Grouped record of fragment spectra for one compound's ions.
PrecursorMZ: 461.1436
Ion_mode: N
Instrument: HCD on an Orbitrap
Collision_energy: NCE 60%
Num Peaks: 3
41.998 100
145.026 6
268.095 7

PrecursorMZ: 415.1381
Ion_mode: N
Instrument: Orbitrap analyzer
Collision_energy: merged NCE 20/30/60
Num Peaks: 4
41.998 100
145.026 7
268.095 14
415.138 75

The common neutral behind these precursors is 416.1454 from 461.1436 as [M+HCOO]-; 416.1454 from 415.1381 as [M-H]-.
FORMULA	C21H19F3N4O2
FRAGMENTS	from the [M-H]- precursor, 268.095 C14H13F3NO-; 41.998 CNO-
SMILES	O=C(NC1(c2nc(-c3ccncc3)no2)CCCCC1)c1ccc(C(F)(F)F)cc1
